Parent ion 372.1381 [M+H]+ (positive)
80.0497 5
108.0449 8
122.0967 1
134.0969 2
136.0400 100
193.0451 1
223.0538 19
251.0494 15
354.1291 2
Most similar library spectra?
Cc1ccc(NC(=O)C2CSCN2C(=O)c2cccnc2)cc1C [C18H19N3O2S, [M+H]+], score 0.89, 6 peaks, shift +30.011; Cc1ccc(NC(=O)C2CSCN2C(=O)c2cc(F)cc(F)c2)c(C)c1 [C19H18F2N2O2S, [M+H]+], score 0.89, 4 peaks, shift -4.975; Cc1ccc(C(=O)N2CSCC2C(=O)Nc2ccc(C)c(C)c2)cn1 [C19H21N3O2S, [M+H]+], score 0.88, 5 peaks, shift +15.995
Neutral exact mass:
371.1304
Proposed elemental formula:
C19H21N3O3S
What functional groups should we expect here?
amide, thioether, benzene ring, pyridine
Which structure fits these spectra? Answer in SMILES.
Cc1ccc(C(=O)N2CSCC2C(=O)Nc2ccc(C)c(C)c2)c(=O)[nH]1
Name:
N-(3,4-dimethylphenyl)-3-(6-methyl-2-oxo-1,2-dihydropyridine-3-carbonyl)-1,3-thiazolidine-4-carboxamide
Instrument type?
Bruker timsTOF Pro 2
Which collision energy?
20/40/60 eV combined
Collision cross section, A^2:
188.8
